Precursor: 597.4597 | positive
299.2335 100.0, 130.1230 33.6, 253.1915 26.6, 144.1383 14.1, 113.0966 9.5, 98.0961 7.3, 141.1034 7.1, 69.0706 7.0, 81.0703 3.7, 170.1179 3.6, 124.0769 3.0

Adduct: [2M+H]+
Formula: C16H30N2O3
Fragments: 299.2335 C16H31N2O3+, 253.1915 C14H25N2O2+, 144.1383 C8H18NO+, 141.1034 C7H13N2O+, 130.1230 C7H16NO+, 113.0966 C7H13O+, 98.0961 C6H12N+, 69.0706 C5H9+
Smiles: CCOC1CC(CCNC(=O)NC2CC(C)OC(C)C2)C1
Instrument: Bruker timsTOF Pro 2
Collision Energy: stepped 20/40/60 eV
Ccs: 262.1
